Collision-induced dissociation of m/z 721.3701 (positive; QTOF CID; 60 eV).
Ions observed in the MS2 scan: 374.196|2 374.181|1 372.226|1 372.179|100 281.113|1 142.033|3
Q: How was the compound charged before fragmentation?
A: [2M+Na]+
Q: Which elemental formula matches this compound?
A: C20H23N5O
Q: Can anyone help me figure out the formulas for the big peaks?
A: 372.179 C20H23N5NaO+
